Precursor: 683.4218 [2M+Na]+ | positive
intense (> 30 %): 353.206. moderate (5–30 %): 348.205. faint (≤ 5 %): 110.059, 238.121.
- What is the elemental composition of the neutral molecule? C17H26N6O
- Annotation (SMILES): CCCn1cc(C(=O)N2CCN(CC)C(c3nccn3C)C2)cn1
- Which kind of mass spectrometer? Bruker timsTOF Pro 2
- Collision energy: 20/40/60 eV combined
- Collision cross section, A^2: 265.0
